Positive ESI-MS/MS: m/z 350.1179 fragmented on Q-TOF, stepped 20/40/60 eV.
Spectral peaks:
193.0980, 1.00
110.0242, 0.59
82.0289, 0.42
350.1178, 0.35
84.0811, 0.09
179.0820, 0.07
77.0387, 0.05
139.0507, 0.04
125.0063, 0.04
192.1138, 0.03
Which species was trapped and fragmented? [M+H]+. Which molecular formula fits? C16H19N3O4S. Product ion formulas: 193.0980 C10H13N2O2+, 179.0820 C9H11N2O2+, 110.0242 C5H4NO2+, 84.0811 C5H10N+, 82.0289 C4H4NO+. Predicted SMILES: Cc1cc(C(=O)N2CCCC(NS(=O)(=O)c3ccccc3)C2)on1. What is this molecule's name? N-[1-(3-methyl-1,2-oxazole-5-carbonyl)piperidin-3-yl]benzenesulfonamide.
